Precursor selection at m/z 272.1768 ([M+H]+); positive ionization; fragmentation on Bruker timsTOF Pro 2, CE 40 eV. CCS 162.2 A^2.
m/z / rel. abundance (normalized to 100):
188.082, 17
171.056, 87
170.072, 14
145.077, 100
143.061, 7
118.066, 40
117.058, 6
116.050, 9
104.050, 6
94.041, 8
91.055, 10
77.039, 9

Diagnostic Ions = 77.039 = phenyl
Formula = C16H21N3O
Rdbe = 8
Groups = amide; benzene ring; pyrazole
Smiles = CC(C)N(C(=O)c1ccnn1-c1ccccc1)C(C)C
